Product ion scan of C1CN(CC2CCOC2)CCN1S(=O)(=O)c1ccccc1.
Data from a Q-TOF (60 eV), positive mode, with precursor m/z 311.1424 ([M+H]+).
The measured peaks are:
INTENSE, over 30%	99.0921 [C5H11N2+]
MODERATE, 5 to 30%	70.0657 [C4H8N+],83.0611 [C4H7N2+],84.0685 [C4H8N2+],97.0766 [C5H9N2+]
FAINT, up to 5%	77.0390 [C6H5+]
